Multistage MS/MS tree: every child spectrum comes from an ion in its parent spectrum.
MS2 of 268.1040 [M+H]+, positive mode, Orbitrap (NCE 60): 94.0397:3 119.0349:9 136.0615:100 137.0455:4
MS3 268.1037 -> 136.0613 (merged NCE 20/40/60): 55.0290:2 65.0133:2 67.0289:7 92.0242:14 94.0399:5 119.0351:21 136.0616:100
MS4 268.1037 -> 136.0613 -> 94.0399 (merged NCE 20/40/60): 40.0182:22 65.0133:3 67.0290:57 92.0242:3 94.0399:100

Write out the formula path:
C10H14N5O4+ -(C5H8O4)-> C5H6N5+ -(CH2N2)-> C4H4N3+
FORMULA	C10H13N5O4
SMILES	OC1C(O)C(CO)OC1n1cnc2c(N)ncnc21
REPORTED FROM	Crocus sativus, Ophiocordyceps sinensis, Panax ginseng and 57 more
